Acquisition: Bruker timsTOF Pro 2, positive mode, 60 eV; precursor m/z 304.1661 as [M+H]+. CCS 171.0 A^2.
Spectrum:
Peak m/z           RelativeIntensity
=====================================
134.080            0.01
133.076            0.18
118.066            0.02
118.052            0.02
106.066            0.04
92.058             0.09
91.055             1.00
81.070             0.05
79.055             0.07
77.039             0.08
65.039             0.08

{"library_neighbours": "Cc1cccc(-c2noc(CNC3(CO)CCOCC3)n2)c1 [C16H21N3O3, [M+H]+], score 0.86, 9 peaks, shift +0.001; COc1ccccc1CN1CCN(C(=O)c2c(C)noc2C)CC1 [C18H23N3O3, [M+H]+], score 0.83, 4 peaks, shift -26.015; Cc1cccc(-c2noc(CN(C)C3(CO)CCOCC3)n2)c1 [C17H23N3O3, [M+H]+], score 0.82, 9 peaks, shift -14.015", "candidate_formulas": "C9H21N9OS (-0.5 ppm), C16H21N3O3 (+1.8 ppm), C13H22FN3O4 (-2.0 ppm), C16H21F4N (-7.2 ppm); 20 CHNOPSFCl formulas within 10 ppm", "formula": "C16H21N3O3", "diagnostic_ions": "77.039 = phenyl", "smiles": "Cc1ccc(-c2noc(NCC3(CCO)CCOC3)n2)cc1"}
